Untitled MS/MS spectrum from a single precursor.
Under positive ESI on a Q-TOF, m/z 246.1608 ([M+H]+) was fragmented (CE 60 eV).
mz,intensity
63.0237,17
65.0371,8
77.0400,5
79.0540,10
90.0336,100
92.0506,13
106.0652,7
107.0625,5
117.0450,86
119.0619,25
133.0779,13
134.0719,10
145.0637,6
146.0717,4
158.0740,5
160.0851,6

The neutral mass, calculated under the [M+H]+ assumption, is 246.1608 - 1.0073 = 245.1535 Da.
6 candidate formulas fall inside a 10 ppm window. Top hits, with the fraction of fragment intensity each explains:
C11H20FN3O2 -1.8 ppm, 32%
C14H19N3O +2.9 ppm, 90%
C12H24NO2P -3.8 ppm, 22%
C13H24ClNO -4.6 ppm, 19%
C7H16FN9 +9.2 ppm, 22%
With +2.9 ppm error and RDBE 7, C14H19N3O fits the fragments better than the alternatives.
Reading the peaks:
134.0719 C7H8N3+, loss of C7H12O
133.0779 C8H9N2+, loss of C6H11NO
119.0619 C7H7N2+, loss of C7H13NO
117.0450 C7H5N2+, loss of C7H15NO
92.0506 C6H6N+, loss of C8H14N2O
90.0336 C6H4N+, loss of C8H16N2O
79.0540 C6H7+, loss of C8H13N3O
77.0400 C6H5+, loss of C8H15N3O
65.0371 C5H5+, loss of C9H15N3O
Rough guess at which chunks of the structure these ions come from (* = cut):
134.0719 *N(*)c1ccc(C)c(C#N)n1
119.0619 *c1ccc(C)c(C#N)n1
117.0450 *c1ccc(C)c(C#N)n1
92.0506 *c1ccc(C)c(*)n1
Match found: C14H19N3O / Cc1ccc(N2CCCC(C)(O)CC2)nc1C#N
